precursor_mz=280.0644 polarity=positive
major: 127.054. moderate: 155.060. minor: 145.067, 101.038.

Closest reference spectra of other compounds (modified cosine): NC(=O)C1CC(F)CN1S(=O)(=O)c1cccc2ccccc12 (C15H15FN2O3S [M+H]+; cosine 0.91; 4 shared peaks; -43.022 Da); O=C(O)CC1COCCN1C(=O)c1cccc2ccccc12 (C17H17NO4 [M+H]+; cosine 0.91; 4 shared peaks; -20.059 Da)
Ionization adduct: [M+H]+
Calculate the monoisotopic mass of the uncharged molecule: 279.0565
Molecular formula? C13H13NO4S
Assigned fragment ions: 127.054 C10H7+
RDBE: 8
Library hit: (2R)-2-(naphthalene-2-sulfonamido)propanoic acid
In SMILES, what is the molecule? c1ccc2ccc(S(=O)(=O)NC(C)C(=O)O)cc2c1
Instrument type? Bruker timsTOF Pro 2
Energy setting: 40 eV
CCS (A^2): 226.4
